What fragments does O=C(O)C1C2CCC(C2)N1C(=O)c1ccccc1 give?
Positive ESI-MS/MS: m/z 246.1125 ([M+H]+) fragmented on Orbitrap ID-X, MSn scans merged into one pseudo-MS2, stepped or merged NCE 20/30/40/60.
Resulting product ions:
MZ | 50.015 | 51.023 | 53.039 | 68.049 | 77.039 | 95.049 | 96.081 | 105.033 | 200.107 | 246.112
Relative intensity | 23 | 643 | 78 | 151 | 595 | 763 | 196 | 1000 | 435 | 177
ann | C4H2+ | C4H3+ | C4H5+ | C4H6N+ | C6H5+ | C6H7O+ | C6H10N+ | C7H5O+ | C13H14NO+ | C14H16NO3+
